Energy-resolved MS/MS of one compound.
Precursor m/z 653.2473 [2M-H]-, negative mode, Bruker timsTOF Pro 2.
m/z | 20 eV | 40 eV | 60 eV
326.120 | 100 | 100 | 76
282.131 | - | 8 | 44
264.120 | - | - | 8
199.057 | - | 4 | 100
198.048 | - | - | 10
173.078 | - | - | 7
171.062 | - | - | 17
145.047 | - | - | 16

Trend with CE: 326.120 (C19H17FNO3-) dominant early, 199.057 (C13H8FO-) dominant late.
fragments	326.120 C19H17FNO3-; 199.057 C13H8FO-
formula	C19H18FNO3
smiles	O=C(O)C1C2CN(C(=O)CCc3ccc(F)c4ccccc34)CC21
